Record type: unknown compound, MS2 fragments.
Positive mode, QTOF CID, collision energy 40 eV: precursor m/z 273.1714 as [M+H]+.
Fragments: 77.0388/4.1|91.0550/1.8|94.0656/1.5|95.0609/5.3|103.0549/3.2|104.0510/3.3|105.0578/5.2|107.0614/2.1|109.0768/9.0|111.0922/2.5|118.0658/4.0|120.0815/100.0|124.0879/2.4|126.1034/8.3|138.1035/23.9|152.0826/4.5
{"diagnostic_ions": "77.0388 = phenyl", "formula": "C15H20N4O", "rdbe": "8", "groups": "amide, aniline nitrogen, benzene ring, pyrazole", "name": "2-[methyl(phenyl)amino]-N-(1,3,5-trimethyl-1H-pyrazol-4-yl)acetamide", "smiles": "C(C(=O)Nc1c(C)nn(C)c1C)N(C)c1ccccc1"}
